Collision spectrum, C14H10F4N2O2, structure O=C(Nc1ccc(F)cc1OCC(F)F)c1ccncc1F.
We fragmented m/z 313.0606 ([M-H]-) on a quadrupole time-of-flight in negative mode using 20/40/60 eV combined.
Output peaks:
Dominant (above 30% of base peak) | 96.0260 152.0157 196.0216 293.0547 313.0610
Intermediate (5-30%) | 231.0375 248.0408 253.0419
Collision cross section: 160.5
